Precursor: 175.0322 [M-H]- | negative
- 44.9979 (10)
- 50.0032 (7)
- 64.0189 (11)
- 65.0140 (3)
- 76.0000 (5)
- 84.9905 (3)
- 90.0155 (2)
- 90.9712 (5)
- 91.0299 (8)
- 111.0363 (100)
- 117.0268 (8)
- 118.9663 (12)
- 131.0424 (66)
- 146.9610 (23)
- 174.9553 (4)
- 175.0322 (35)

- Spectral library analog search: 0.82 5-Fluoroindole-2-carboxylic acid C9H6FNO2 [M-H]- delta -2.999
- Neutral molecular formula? C6H6F2N2O2
- Fragment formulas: 131.0424 C5H5F2N2-, 111.0363 C5H4FN2-, 64.0189 C4H2N-
- Candidate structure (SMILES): O=C(O)Cn1ccc(C(F)F)n1
- MS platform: Orbitrap ID-X
- Energy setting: NCE 15/20/30/60 merged
